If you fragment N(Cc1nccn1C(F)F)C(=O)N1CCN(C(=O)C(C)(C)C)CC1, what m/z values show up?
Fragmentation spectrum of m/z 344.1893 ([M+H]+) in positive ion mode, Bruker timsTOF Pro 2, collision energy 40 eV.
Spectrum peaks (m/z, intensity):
strong [30-100%]	131.042 [C5H5F2N2+] / 174.048 [C6H6F2N3O+]
medium [5-30%]	81.046
weak [0-5%]	171.150 [C9H19N2O+]
Collision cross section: 171.1
